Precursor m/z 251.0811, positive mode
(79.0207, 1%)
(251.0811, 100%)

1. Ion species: [M+H]+
2. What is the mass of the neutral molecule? 250.0742
3. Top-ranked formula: C15H10N2O2
4. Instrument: Orbitrap ID-X
5. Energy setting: NCE 20%
